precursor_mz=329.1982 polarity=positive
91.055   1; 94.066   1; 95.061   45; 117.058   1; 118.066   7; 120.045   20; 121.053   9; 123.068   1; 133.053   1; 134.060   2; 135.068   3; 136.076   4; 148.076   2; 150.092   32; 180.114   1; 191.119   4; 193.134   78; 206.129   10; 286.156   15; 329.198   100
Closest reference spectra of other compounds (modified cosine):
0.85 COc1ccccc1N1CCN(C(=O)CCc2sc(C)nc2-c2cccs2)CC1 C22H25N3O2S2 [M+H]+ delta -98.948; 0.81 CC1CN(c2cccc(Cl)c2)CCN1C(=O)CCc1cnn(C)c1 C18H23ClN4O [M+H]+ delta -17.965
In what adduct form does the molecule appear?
[M+H]+
Mass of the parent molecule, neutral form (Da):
328.1899
Formula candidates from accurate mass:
C18H24N4O2 (+3.0 ppm), C15H28ClF3N2 (+4.9 ppm), C13H25ClN8 (+5.6 ppm), C23H24N2 (-9.2 ppm); 28 CHNOPSFCl formulas within 10 ppm
What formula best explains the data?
C18H24N4O2
Assigned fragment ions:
286.156 C16H20N3O2+, 193.134 C11H17N2O+, 150.092 C9H12NO+, 120.045 C7H6NO+, 95.061 C5H7N2+
Putative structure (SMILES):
COc1ccccc1N1CCN(C(=O)CCc2cnn(C)c2)CC1
Instrument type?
Bruker timsTOF Pro 2
CE:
20/40/60 eV combined
Collision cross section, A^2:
174.2
